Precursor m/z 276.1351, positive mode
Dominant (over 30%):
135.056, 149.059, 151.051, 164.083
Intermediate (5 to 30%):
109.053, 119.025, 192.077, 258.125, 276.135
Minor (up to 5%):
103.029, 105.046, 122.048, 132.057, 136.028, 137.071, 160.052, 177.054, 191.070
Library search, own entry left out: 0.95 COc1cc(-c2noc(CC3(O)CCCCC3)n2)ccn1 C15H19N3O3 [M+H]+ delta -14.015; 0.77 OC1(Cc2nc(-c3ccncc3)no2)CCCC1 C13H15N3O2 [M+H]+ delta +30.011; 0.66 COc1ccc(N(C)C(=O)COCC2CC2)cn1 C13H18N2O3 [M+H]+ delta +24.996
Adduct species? [M+H]+
Which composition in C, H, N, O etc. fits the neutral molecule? C14H17N3O3
Index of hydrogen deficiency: 8
What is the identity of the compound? 1-{[3-(2-methoxypyridin-4-yl)-1,2,4-oxadiazol-5-yl]methyl}cyclopentan-1-ol
What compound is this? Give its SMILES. n1c(-c2ccnc(OC)c2)noc1CC1(O)CCCC1
Instrument: Bruker timsTOF Pro 2
Which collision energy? 40 eV
CCS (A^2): 168.6
